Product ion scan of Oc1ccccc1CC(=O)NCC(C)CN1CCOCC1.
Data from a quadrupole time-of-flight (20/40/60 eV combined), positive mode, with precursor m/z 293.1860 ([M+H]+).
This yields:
77.0389 136
79.0546 95
100.0764 96
107.0499 941
142.1235 108
206.1182 771
275.1752 80
293.1864 999
Ion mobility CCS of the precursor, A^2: 165.3
